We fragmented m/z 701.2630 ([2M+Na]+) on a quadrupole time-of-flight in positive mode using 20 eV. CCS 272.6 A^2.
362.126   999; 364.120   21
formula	C14H21N5O3S
